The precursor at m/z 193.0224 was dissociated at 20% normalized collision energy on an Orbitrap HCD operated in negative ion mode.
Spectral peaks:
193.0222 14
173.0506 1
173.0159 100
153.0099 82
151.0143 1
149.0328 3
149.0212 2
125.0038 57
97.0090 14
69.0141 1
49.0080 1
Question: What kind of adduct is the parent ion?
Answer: [M-H]-
Question: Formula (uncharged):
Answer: C6H5F3N2O2
Question: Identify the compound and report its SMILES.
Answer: Cc1[nH]nc(C(F)(F)F)c1C(=O)O
Question: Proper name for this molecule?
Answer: 5-methyl-3-(trifluoromethyl)-1H-pyrazole-4-carboxylic acid
